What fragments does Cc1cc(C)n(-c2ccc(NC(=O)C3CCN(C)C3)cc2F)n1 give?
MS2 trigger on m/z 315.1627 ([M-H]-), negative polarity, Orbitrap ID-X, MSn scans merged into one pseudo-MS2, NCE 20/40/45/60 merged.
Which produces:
Abundant (above 30% of base peak):
204.0939 [C11H11FN3-] 315.1624 [C17H20FN4O-]
Less abundant (5-30%):
143.0615 147.0365 169.0646 [C10H7N3-] 184.0879 [C11H10N3-] 189.0707 258.1047 [C14H13FN3O-]
